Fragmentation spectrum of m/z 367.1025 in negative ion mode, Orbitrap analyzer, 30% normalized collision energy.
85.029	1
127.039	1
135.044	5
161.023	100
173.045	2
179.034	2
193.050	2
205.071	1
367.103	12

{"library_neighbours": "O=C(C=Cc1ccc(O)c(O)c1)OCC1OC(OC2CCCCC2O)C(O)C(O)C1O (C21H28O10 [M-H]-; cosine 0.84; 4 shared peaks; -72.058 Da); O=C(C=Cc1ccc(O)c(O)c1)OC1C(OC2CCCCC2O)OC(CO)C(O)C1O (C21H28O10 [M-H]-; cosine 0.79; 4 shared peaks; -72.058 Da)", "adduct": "[M-H]-", "candidate_formulas": "C11H18F6N4OS (-2.1 ppm), C17H20O9 (-2.6 ppm), C11H16ClF3N8O (+2.7 ppm), C13H22ClFN4O3S (+3.4 ppm); 67 CHNOPSFCl formulas within 5 ppm", "formula": "C17H20O9", "rdbe": "8", "smiles": "Oc1ccc(C=CC(=O)OC2CC(O)(C(=O)OC)CC(O)C2O)cc1O"}
